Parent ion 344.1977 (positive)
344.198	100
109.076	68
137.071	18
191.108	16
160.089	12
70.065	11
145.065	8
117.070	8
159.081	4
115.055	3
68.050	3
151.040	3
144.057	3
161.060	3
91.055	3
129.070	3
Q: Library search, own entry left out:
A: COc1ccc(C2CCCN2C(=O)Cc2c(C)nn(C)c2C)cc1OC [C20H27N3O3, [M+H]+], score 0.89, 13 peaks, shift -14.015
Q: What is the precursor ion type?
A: [M+H]+
Q: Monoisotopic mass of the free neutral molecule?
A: 343.1896
Q: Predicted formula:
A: C19H25N3O3
Q: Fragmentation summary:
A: 191.108 C12H15O2+; 160.089 C9H10N3+; 137.071 C7H9N2O+; 109.076 C6H9N2+; 70.065 C4H8N+
Q: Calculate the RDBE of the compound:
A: 9
Q: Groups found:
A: amide; methoxy; benzene ring; pyrrolidine; pyrazole
Q: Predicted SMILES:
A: COc1ccc(C2CCCN2C(=O)Cc2c(C)n[nH]c2C)cc1OC
Q: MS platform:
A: Bruker timsTOF Pro 2
Q: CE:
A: 20/40/60 eV combined
Q: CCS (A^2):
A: 186.0
